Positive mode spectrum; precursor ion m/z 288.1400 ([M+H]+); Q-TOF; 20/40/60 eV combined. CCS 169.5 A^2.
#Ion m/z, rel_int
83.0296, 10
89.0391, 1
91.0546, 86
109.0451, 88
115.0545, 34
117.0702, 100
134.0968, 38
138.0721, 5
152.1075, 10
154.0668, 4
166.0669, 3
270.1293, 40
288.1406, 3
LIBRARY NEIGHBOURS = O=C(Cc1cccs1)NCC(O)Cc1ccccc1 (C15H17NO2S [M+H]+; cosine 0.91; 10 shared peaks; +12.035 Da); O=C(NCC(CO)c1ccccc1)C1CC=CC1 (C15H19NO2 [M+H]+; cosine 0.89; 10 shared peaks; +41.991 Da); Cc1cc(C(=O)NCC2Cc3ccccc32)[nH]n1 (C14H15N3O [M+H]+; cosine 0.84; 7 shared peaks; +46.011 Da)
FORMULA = C17H18FNO2
NEUTRAL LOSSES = H2O (water) to 270.1293
SMILES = O=C(Cc1ccc(F)cc1)NCC(O)Cc1ccccc1
